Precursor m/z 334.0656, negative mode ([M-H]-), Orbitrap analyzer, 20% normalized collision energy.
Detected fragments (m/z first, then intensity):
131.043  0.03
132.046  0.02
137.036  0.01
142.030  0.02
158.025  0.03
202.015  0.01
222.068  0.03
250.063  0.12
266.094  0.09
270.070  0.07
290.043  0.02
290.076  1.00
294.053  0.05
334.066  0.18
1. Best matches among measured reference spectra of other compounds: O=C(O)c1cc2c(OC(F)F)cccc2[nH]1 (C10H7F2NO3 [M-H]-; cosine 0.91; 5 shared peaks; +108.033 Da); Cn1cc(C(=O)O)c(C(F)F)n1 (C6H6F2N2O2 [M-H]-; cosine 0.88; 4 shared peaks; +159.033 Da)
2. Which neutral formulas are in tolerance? C18H13N3O2S (+0.1 ppm), C15H17ClF3NS (+1.9 ppm), C13H14ClN7S (+2.6 ppm), C15H11F2N3O4 (+3.3 ppm), C7H16ClF2N7O2S (-4.2 ppm); 44 CHNOPSFCl formulas within 5 ppm
3. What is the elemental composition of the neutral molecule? C15H11F2N3O4
4. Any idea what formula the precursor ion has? C15H10F2N3O4-
5. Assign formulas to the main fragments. 294.053 C15H8N3O4-; 290.076 C14H10F2N3O2-
6. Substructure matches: carboxylic acid, amide, benzene ring, furan, pyrazole
7. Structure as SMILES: Cn1ncc(C(=O)Nc2ccc3oc(C(=O)O)cc3c2)c1C(F)F
8. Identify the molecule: 5-[5-(difluoromethyl)-1-methyl-1H-pyrazole-4-amido]-1-benzofuran-2-carboxylic acid
